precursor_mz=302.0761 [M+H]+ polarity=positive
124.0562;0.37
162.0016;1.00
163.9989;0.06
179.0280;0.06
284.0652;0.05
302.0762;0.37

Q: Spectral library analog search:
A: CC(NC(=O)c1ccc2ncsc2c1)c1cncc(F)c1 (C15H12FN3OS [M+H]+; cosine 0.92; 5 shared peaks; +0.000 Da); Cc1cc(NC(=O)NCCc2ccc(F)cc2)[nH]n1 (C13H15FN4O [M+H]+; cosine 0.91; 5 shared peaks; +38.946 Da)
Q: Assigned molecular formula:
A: C15H12FN3OS
Q: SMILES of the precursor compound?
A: CC(NC(=O)c1ccc2ncsc2c1)c1ncccc1F
Q: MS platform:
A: Bruker timsTOF Pro 2
Q: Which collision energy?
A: 20 eV
Q: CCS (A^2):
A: 168.1
